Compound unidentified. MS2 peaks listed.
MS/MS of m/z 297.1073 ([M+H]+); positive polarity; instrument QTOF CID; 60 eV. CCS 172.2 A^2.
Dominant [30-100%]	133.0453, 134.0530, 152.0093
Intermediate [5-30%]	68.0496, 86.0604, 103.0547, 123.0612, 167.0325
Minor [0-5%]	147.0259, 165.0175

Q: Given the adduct [M+H]+, what is the neutral mass? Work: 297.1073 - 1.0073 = 296.1000 Da.
Mass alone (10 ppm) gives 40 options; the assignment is C14H17FN2O2S, error +1.8 ppm, RDBE 7.
The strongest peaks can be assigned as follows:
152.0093 C8H5FS+, loss of C6H13N2O2
134.0530 C9H7F+, loss of C5H11N2O2S
133.0453 C9H6F+, loss of C5H12N2O2S
123.0612 C8H8F+, loss of C6H10N2O2S
103.0547 C8H7+, loss of C6H11FN2O2S
86.0604 C4H8NO+, loss of C10H10FNOS
68.0496 C4H6N+, loss of C10H12FNO2S
Taken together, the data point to O=C(NC1CCSc2ccc(F)cc21)C1CC(O)CN1 (C14H17FN2O2S).
